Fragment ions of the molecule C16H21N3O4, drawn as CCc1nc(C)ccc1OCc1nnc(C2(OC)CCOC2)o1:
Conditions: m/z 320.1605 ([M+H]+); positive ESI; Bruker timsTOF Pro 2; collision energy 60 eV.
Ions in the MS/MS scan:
Intense: m/z 136.0760
Moderate: m/z 80.0501 94.0655 123.0683 138.0918
Faint: m/z 81.0577 91.0548 95.0729 109.0528 110.0603 117.0575 118.0652 122.0607
CCS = 176.1
